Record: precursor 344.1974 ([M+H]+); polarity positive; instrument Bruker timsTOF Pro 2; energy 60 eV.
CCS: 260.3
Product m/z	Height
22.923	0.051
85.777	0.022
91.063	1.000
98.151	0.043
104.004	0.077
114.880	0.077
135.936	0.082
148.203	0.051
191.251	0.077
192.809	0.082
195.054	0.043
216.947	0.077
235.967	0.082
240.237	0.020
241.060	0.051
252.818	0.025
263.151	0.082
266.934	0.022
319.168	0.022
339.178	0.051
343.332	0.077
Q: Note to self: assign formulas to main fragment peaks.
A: 241.060 C13H9N2O3+
Q: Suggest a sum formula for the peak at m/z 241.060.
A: C13H9N2O3+
Q: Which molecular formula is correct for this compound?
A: C19H25N3O3
Q: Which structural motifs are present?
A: amide; methoxy; benzene ring
Q: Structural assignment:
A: CCc1nnc(CNC(=O)C2(c3ccccc3OC)CCCCC2)o1
Q: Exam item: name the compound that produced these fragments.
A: N-[(5-ethyl-1,3,4-oxadiazol-2-yl)methyl]-1-(2-methoxyphenyl)cyclohexane-1-carboxamide
